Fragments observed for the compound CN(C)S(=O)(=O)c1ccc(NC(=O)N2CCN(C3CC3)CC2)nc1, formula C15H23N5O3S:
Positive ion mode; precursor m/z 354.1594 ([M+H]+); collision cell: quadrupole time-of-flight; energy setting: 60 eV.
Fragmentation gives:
77.026;7.6 78.034;19.1 84.068;4.8 84.081;7.1 92.037;5.2 98.097;15.5 108.012;10.4 108.032;6.6 109.040;19.6 120.032;100.0 121.040;47.0 127.123;15.3 136.027;14.0 137.035;24.8 185.002;12.1 228.044;6.9
